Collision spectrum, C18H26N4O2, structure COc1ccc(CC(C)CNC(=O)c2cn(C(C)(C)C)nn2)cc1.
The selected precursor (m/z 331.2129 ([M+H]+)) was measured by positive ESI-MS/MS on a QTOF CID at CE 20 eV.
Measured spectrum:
275.1506 100 C14H19N4O2+
190.0870 48 C11H12NO2+
212.1078 39
202.1233 36
247.1445 35
186.0920 26 C12H12NO+
162.0919 22 C10H12NO+
229.1346 14
213.1003 13
185.0963 13
121.0651 12 C8H9O+
331.2138 11 C18H27N4O2+
215.1183 10
173.0969 9
230.1183 8
218.1181 7
200.1064 4
163.1129 4 C11H15O+
219.1495 4
188.1072 4 C12H14NO+
CCS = 176.2
